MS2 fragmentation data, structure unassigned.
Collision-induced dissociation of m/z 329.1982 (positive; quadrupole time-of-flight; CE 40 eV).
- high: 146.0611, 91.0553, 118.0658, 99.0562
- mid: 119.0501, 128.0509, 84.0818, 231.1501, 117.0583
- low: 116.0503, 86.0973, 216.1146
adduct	[M+H]+
formula	C18H24N4O2
smiles	CCc1noc(C(=O)NCc2ccc(CN3CCCCC3)cc2)n1
